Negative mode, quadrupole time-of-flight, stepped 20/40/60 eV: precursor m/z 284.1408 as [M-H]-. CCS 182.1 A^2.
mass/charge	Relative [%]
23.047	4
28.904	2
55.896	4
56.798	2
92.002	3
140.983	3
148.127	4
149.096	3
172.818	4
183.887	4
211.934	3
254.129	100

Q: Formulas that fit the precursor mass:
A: C16H19N3O2 (+1.2 ppm), C13H20FN3O3 (-2.8 ppm), C14H24NO3P (-4.6 ppm); 22 CHNOPSFCl formulas within 10 ppm
Q: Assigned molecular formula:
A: C16H19N3O2
Q: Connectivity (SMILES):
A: Cn1nccc1C(CO)NC(=O)C1Cc2ccccc2C1
